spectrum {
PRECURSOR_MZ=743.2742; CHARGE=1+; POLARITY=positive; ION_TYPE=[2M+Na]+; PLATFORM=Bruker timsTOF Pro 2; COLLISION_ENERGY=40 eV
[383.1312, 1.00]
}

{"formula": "C18H21FN4OS", "fragments": "383.1312 C18H21FN4NaOS+"}
